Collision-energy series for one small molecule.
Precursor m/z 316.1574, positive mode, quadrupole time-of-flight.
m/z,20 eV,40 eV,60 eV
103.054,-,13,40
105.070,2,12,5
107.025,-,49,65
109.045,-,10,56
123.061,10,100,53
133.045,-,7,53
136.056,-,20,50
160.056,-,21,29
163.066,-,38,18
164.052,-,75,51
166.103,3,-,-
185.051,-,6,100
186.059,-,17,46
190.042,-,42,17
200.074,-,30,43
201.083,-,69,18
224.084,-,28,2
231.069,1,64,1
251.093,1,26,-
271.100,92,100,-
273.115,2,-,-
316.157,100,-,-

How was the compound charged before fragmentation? [M+H]+
Top-ranked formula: C16H18FN5O
Report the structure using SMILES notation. Cc1noc2ncnc(NCc3ccc(F)c(CN(C)C)c3)c12
Molecule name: N-({3-[(dimethylamino)methyl]-4-fluorophenyl}methyl)-3-methyl-[1,2]oxazolo[5,4-d]pyrimidin-4-amine
